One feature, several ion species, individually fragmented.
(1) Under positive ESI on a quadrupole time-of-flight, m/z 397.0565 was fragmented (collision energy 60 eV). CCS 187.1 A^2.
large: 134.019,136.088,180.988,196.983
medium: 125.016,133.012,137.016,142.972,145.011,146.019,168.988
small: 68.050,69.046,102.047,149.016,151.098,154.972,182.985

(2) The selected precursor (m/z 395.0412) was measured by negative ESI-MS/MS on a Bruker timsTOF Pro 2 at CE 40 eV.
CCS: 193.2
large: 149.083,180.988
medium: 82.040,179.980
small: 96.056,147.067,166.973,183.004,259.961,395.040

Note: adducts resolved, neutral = 396.0492 from 397.0565 as [M+H]+; 396.0485 from 395.0412 as [M-H]-.
FORMULA: C16H17ClN4O2S2
FRAGMENTS: from the [M-H]- precursor, 259.961 C9H7ClNO2S2-; 180.988 C9H6ClS-; 179.980 C9H5ClS-; 149.083 C7H9N4-; 82.040 C3H4N3-
SMILES: Cc1nc2n(n1)CCCC2NS(=O)(=O)c1c(C)sc2ccc(Cl)cc12
